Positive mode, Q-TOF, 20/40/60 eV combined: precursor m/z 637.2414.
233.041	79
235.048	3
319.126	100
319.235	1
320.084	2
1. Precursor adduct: [2M+H]+
2. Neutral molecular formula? C17H16F2N2O2
3. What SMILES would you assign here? NC1CCN(C(=O)c2ccc(Oc3ccc(F)cc3F)cc2)C1
